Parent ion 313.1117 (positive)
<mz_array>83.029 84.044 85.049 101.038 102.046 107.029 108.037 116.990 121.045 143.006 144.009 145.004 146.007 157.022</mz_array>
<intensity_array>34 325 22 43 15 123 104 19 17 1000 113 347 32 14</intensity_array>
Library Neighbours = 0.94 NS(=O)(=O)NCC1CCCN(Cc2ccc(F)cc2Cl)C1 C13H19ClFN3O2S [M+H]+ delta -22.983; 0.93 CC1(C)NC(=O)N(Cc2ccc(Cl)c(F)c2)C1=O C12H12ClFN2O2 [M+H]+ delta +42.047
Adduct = [M+H]+
Formula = C15H18ClFN2O2
Smiles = CC(C)(CNC(=O)C1CCC(=O)N1)c1c(F)cccc1Cl
Instrument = Bruker timsTOF Pro 2
Collision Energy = 60 eV
Ccs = 169.6
